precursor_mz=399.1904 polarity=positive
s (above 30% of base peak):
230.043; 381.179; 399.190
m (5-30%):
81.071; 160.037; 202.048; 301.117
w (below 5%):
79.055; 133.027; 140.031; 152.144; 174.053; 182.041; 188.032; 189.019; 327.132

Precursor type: [M+H]+
Molecular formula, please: C20H25F3N2O3
Annotated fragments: 381.179 C20H24F3N2O2+, 230.043 C10H7F3NO2+, 160.037 C7H5F3N+
Functional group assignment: amide, benzene ring, morpholine, trifluoromethyl
Give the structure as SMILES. CC(=O)Nc1cc(C(=O)N2CC(C)(C)OC3(CCCC3)C2)cc(C(F)(F)F)c1
Instrument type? Bruker timsTOF Pro 2
CE: 20/40/60 eV combined
Collision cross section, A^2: 195.3
